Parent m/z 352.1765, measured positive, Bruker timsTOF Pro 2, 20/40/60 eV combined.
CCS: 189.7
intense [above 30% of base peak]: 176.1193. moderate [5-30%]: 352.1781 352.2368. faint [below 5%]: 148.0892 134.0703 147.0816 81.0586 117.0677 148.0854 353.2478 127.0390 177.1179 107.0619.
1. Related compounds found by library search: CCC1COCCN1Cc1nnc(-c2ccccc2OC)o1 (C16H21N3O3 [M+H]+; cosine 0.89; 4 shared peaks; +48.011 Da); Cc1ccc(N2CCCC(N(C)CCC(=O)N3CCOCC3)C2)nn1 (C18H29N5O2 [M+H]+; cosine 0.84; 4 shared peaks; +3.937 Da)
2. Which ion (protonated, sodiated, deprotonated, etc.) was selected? [M+Na]+
3. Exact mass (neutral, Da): 329.1852
4. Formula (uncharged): C17H23N5O2
5. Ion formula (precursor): C17H23N5NaO2+
6. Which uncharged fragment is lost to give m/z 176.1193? C7H9N2NaO2
7. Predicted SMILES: Cc1ncncc1C(=O)NCC1CCCOC1c1cnn(CC)c1
8. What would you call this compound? N-{[(2R,3S)-2-(1-ethyl-1H-pyrazol-4-yl)oxan-3-yl]methyl}-4-methylpyrimidine-5-carboxamide
